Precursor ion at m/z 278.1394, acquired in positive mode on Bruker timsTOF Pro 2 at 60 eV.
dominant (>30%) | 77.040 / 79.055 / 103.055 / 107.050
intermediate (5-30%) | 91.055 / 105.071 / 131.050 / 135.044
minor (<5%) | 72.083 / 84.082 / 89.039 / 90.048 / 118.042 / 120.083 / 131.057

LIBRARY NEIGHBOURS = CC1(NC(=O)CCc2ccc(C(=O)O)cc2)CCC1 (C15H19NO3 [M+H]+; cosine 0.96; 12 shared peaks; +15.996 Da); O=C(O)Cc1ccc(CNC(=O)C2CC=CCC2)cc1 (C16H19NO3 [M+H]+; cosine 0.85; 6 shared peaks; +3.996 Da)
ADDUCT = [M+H]+
NEUTRAL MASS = 277.1314
FORMULA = C15H19NO4
FRAGMENTS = 135.044 C8H7O2+, 131.050 C9H7O+, 107.050 C7H7O+, 105.071 C8H9+, 103.055 C8H7+, 91.055 C7H7+, 79.055 C6H7+, 77.040 C6H5+
SMILES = CC1(NC(=O)CCc2ccc(C(=O)O)cc2)CCOC1
